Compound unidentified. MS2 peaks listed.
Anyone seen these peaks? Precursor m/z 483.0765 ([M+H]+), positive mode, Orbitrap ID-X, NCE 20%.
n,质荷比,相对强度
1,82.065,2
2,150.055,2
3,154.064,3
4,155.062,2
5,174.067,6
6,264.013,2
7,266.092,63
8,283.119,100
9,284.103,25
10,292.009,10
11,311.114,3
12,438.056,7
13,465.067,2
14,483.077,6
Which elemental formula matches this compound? C21H19BrN6O3
Elucidated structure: c12ccccc1n(CC(=O)N1C(C(=O)Nc3cccc(Br)n3)CC3CC31)nc2C(N)=O
Compound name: Complement factor D-IN-1
